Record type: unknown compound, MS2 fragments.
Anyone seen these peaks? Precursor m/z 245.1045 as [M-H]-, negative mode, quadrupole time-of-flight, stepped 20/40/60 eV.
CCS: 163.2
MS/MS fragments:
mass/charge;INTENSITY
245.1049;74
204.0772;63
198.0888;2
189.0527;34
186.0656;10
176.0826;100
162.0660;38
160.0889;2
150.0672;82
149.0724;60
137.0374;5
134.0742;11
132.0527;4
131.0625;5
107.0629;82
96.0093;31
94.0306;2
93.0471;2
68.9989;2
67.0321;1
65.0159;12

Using [M-H]-, the arithmetic 245.1045 + 1.0073 gives 246.1118 Da for M.
Got 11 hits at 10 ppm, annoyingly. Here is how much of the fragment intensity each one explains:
C12H14N4O2 +0.4 ppm, 99%
C7H15ClN8 +3.9 ppm, 65%
C9H15FN4O3 -4.2 ppm, 66%
On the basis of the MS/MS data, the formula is C12H14N4O2 (+0.4 ppm; 8 rings and double bonds).
My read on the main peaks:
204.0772 C10H10N3O2-, loss of acetonitrile (C2H3N)
162.0660 C8H8N3O-, loss of C4H5NO
150.0672 C7H8N3O-, loss of C5H5NO
149.0724 C8H9N2O-, loss of C4H4N2O
134.0742 C7H8N3-, loss of C5H5NO2
107.0629 C6H7N2-, loss of C6H6N2O2
65.0159 C3HN2-, loss of C9H12N2O2
The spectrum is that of 5-cyclopropyl-N-[(3-methyl-1,2-oxazol-5-yl)methyl]-1H-pyrazole-3-carboxamide, C12H14N4O2, SMILES Cc1cc(CNC(=O)c2cc(C3CC3)[nH]n2)on1.
